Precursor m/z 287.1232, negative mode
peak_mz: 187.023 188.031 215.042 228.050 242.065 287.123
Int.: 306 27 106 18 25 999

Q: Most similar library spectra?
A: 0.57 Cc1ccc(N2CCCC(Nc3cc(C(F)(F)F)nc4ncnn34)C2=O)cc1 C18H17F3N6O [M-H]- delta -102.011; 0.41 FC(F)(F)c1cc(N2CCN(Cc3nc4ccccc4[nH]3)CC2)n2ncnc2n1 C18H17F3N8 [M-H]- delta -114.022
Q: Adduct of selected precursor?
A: [M-H]-
Q: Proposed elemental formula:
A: C11H15F3N6
Q: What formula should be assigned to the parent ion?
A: C11H14F3N6-
Q: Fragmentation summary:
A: 215.042 C7H4F3N5-, 187.023 C6H2F3N4-
Q: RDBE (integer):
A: 6
Q: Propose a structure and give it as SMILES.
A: CCN(C)CCNc1ccc2nnc(C(F)(F)F)n2n1
Q: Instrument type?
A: Orbitrap ID-X
Q: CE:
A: NCE 20
